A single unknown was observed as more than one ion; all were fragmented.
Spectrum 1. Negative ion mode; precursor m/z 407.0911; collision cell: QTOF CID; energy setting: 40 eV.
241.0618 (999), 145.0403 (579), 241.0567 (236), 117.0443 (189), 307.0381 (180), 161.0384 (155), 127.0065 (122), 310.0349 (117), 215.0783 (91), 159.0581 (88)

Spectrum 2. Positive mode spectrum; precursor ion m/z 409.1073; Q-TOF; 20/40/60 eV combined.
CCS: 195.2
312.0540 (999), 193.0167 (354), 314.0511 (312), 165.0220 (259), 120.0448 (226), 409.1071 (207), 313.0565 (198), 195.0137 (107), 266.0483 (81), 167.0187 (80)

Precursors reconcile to 408.0984 from 407.0911 as [M-H]-; 408.1000 from 409.1073 as [M+H]+.
Q: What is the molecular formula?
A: C21H17ClN4O3
Q: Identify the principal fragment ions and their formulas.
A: from the [M-H]- precursor, 307.0381 C16H8ClN4O-; 145.0403 C8H5N2O-; 117.0443 C7H5N2-
Q: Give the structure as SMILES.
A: c1c(CNc2ccccc2C(=O)NCc2ccco2)nc2ccc(Cl)cn2c1=O
